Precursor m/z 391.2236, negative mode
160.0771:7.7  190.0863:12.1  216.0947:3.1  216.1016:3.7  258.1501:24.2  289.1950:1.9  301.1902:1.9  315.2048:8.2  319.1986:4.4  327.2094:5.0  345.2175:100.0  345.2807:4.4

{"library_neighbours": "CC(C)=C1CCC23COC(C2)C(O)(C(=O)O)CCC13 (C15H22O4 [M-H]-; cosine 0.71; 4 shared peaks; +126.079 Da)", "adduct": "[M+HCOO]-", "formula": "C20H30N2O3", "fragments": "345.2175 C20H29N2O3-, 315.2048 C19H27N2O2-, 258.1501 C16H20NO2-, 190.0863 C11H12NO2-, 160.0771 C10H10NO-", "neutral_losses": "CH2O2 (formic acid from the adduct) to 345.2175", "smiles": "CC(C)C(CNC(=O)c1cccc(C2CCOC2)c1)N1CCOCC1", "instrument": "Bruker timsTOF Pro 2", "collision_energy": "40 eV", "ccs": "198.8"}
